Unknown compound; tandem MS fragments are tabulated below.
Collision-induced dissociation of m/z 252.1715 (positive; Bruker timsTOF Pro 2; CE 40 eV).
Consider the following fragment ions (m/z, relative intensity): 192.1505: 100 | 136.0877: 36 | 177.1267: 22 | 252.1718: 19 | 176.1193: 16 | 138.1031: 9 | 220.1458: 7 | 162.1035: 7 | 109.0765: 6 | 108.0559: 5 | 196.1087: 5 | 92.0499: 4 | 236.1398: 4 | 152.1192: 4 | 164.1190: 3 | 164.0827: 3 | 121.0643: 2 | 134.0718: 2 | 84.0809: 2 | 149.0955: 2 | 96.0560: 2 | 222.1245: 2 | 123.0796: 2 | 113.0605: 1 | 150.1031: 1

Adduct [M+H]+ -> M = 252.1715 - 1.0073 = 251.1642 Da
Accurate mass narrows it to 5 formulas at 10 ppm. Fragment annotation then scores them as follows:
C10H22FN3O3 -1.2 ppm, 45%
C13H21N3O2 +3.4 ppm, 100%
C8H22ClN7 +6.8 ppm, 6%
Since C13H21N3O2 explains more fragment intensity than any rival, it was chosen (+3.4 ppm, RDBE 5).
Identify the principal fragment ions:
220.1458 C12H18N3O+, loss of methanol (CH4O)
196.1087 C9H14N3O2+, loss of butene (C4H8)
192.1505 C11H18N3+, loss of C2H4O2
176.1193 C10H14N3+, loss of C3H8O2
162.1035 C9H12N3+, loss of C4H10O2
138.1031 C7H12N3+, loss of C6H10O2
136.0877 C7H10N3+, loss of C6H12O2
109.0765 C6H9N2+, loss of C7H13NO2
108.0559 C5H6N3+, loss of C8H16O2
Substructures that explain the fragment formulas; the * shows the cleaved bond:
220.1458 *C(=O)C1CCc2nnc(C(C)(C)C)n2CC1
196.1087 *c1nnc2n1CCC(C(=O)OC)CC2
192.1505 *C1CCc2nnc(C(C)(C)C)n2CC1
It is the C13H21N3O2 compound drawn as COC(=O)C1CCc2nnc(C(C)(C)C)n2CC1.
Configuration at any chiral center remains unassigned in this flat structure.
